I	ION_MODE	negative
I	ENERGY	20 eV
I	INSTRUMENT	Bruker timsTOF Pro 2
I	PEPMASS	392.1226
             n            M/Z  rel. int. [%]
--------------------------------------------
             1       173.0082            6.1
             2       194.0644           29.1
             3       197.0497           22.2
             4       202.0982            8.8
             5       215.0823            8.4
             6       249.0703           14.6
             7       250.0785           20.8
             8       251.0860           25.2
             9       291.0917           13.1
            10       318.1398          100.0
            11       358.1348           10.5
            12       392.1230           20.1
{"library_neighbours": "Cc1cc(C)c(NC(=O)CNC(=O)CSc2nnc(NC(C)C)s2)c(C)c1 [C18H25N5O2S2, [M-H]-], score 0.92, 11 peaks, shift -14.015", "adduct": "[M-H]-", "formula": "C17H23N5O2S2", "smiles": "O=C(CSc1nnc(NC(C)C)s1)NCC(=O)Nc1c(C)cccc1C", "name": "N-{[(2,6-dimethylphenyl)carbamoyl]methyl}-2-({5-[(propan-2-yl)amino]-1,3,4-thiadiazol-2-yl}sulfanyl)acetamide"}
